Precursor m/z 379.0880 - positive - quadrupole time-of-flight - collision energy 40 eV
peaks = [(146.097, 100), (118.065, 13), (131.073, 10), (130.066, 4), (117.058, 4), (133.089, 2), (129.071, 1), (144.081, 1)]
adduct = [M+H]+
formula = C18H19ClN2O3S
smiles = CC1Cc2ccccc2N1CC(=O)Nc1cc(S(C)(=O)=O)ccc1Cl
